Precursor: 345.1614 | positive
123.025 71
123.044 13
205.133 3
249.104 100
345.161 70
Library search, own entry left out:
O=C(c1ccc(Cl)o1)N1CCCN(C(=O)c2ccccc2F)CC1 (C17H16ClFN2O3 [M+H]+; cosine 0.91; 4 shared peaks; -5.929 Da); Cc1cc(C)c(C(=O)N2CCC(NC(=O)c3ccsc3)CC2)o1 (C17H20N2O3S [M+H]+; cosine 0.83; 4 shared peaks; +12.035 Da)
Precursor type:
[M+H]+
Neutral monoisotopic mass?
344.1536
Assigned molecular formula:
C19H21FN2O3
Neutral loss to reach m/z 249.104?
C6H8O
Proposed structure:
CCc1ccc(C(=O)N2CCCN(C(=O)c3ccccc3F)CC2)o1
Instrument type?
Bruker timsTOF Pro 2
CE:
20 eV
CCS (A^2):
174.9
